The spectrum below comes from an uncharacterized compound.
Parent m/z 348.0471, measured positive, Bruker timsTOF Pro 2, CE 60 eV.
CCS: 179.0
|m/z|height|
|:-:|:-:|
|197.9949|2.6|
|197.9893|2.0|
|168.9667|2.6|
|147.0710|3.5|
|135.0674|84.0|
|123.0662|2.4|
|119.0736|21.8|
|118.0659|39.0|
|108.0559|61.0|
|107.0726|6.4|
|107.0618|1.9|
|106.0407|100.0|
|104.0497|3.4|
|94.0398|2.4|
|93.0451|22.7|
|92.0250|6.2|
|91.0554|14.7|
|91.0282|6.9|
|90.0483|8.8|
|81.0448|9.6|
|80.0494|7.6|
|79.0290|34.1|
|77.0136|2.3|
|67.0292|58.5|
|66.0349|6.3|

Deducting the [M+H]+ adduct from the precursor gives 348.0471 - 1.0073 = 347.0398 Da.
The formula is C14H14BrN5O (+4.8 ppm, RDBE 10).
Assigned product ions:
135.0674 C6H7N4+, loss of C8H8BrNO
118.0659 C8H8N+, loss of C6H7BrN4O
108.0559 C5H6N3+, loss of C9H9BrN2O
106.0407 C5H4N3+, loss of C9H11BrN2O
79.0290 C4H3N2+, loss of C10H12BrN3O
Give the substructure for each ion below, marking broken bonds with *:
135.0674 *Cn1nc(C)c(C#N)c1N
108.0559 *Cn1nc(C)c(*)c1N
106.0407 *c1c(C#N)c(C)nn1*
Formula C14H14BrN5O - structure c1(N)c(C#N)c(C)nn1CC(=O)Nc1ccc(Br)c(C)c1.
